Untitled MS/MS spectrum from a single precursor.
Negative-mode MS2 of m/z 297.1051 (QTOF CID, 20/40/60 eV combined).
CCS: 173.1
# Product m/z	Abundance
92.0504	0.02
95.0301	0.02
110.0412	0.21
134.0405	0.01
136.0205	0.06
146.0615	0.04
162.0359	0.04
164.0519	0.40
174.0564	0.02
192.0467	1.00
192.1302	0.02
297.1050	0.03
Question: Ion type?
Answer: [M-H]-
Question: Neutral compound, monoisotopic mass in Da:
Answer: 298.1118
Question: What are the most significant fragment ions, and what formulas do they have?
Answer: 192.0467 C10H7FNO2-; 164.0519 C9H7FNO-; 162.0359 C9H5FNO-; 136.0205 C7H3FNO-; 110.0412 C6H5FN-
Question: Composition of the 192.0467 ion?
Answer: C10H7FNO2-
Question: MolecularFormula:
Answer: C17H15FN2O2
Question: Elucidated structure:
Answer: O=C(Nc1ccc(F)cc1)C1CC(=O)N(c2ccccc2)C1
